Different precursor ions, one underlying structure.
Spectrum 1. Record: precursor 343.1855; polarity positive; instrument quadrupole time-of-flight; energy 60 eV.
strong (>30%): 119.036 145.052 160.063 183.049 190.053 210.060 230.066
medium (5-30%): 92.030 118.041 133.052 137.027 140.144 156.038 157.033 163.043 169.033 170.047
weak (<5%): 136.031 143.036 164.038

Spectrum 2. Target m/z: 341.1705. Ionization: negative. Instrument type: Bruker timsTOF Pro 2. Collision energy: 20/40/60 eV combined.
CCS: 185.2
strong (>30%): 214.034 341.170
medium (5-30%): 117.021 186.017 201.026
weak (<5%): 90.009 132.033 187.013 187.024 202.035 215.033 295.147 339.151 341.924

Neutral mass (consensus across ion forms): 342.1782 from 343.1855 as [M+H]+, 342.1778 from 341.1705 as [M-H]-
Question: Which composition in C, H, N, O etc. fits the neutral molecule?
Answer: C15H21F3N6
Question: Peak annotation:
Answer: from the [M+H]+ precursor, 230.066 C8H7F3N5+; 210.060 C8H6F2N5+; 183.049 C7H5F2N4+; 160.063 C7H6N5+; 119.036 C5H3N4+
Question: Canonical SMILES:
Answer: CCC1CCCCN1CCNc1nc(C(F)(F)F)nc2[nH]cnc12
